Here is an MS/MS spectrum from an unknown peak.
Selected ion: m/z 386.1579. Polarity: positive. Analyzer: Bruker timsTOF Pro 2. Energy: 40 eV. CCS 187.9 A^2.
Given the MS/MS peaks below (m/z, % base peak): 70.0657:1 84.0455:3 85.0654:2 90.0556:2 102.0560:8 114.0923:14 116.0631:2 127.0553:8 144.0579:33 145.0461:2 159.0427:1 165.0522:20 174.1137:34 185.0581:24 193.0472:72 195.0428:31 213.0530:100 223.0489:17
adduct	[M+H]+
formula	C19H22F3NO4
smiles	O=C(O)CCN(C(=O)C1CC1c1cccc(C(F)(F)F)c1)C1CCOCC1
